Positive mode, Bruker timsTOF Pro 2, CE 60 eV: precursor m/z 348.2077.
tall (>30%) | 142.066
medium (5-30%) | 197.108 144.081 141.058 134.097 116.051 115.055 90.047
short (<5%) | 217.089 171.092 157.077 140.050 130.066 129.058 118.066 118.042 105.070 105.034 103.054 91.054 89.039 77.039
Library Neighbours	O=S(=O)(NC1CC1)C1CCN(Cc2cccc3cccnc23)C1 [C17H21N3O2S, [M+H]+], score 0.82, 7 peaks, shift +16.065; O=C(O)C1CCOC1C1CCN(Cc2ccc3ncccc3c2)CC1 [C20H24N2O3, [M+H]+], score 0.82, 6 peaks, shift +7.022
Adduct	[M+H]+
Formula	C22H25N3O
Fragments	144.081 C10H10N+, 142.066 C10H8N+, 141.058 C10H7N+, 134.097 C9H12N+, 115.055 C9H7+
Groups	amide, tertiary amine, benzene ring, pyridine
Smiles	CCN(Cc1ccc(C(=O)N(C)C)cc1)Cc1ccc2ncccc2c1
